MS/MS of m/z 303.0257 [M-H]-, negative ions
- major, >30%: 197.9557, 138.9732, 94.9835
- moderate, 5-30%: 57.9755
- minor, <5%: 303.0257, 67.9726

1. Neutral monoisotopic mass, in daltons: 304.0340
2. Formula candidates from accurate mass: C15H13O3PS (+2.2 ppm), C14H12N2O2S2 (-3.4 ppm), C6H14ClFN6OS2 (-4.4 ppm); 35 CHNOPSFCl formulas within 5 ppm
3. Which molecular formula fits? C14H12N2O2S2
4. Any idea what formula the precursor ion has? C14H11N2O2S2-
5. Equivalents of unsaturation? 10
6. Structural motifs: thioether, benzene ring, pyridine, thiazole
7. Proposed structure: Cc1ccc(CSc2nc3[nH]c(O)cc(=O)c3s2)cc1
8. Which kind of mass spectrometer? Orbitrap ID-X, MSn scans merged into one pseudo-MS2
9. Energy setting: stepped or merged NCE 20/30/40/60
